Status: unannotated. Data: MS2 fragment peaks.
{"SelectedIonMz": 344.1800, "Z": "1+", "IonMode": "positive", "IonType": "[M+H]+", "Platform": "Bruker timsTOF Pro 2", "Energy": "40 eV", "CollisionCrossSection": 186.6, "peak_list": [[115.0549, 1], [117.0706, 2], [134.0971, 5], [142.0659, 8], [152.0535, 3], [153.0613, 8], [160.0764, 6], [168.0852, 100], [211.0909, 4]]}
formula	C19H25N3OS
name	N-[1-(4-tert-butyl-1,3-thiazol-2-yl)ethyl]-1,2,3,4-tetrahydroisoquinoline-2-carboxamide
smiles	CC(NC(=O)N1CCc2ccccc2C1)c1nc(C(C)(C)C)cs1
